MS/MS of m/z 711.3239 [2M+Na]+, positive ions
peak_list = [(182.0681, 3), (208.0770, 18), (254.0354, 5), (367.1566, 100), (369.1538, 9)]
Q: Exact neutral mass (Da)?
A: 344.1671
Q: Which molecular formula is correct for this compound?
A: C18H24N4OS
Q: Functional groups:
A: amide, thioether, benzene ring, piperidine
Q: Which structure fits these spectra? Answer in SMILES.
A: N1(C(=O)CSc2nncn2-c2ccccc2C)CC(C)CC(C)C1
Q: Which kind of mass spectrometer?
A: Bruker timsTOF Pro 2
Q: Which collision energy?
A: 60 eV
Q: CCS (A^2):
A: 273.4
